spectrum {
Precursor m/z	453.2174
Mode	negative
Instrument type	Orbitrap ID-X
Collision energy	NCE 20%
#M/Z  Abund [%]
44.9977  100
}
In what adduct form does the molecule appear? [M+HCOO]-
What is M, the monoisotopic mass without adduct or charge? 408.2195
Which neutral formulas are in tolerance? C20H32N4O3S (-0.8 ppm), C15H33ClN8OS (+1.3 ppm), C17H33FN4O4S (-3.6 ppm); 34 CHNOPSFCl formulas within 5 ppm
Q: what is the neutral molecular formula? C20H32N4O3S
Determine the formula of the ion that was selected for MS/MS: C21H33N4O5S-
Calculate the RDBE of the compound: 7
Proposed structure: CC(C)n1cnc(S(=O)(=O)N2CCC(C(=O)NCCC3=CCCCC3)CC2)c1
Compound: N-[2-(CYCLOHEX-1-EN-1-YL)ETHYL]-1-{[1-(PROPAN-2-YL)-1H-IMIDAZOL-4-YL]SULFONYL}PIPERIDINE-4-CARBOXAMIDE
